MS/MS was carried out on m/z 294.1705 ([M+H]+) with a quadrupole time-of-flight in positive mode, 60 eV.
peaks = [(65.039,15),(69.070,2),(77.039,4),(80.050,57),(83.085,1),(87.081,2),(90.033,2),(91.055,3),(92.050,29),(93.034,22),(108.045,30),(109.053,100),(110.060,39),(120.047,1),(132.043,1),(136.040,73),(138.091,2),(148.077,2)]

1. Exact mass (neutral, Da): 293.1627
2. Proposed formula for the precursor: C16H24NO4+
3. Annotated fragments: 136.040 C7H6NO2+, 110.060 C6H8NO+, 109.053 C6H7NO+, 108.045 C6H6NO+, 93.034 C6H5O+, 92.050 C6H6N+, 80.050 C5H6N+, 65.039 C5H5+
4. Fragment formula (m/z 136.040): C7H6NO2+
5. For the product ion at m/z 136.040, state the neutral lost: C9H18O2
6. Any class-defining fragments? 77.039 = phenyl
7. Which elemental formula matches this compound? C16H23NO4
8. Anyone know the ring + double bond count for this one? 6
9. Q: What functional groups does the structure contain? carboxylic acid, amide, benzene ring
10. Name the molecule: 3-[(2-ethoxyphenyl)carbamoyl]-2,2-diethylpropanoic acid
11. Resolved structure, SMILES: CCOc1ccccc1NC(=O)CC(CC)(CC)C(=O)O
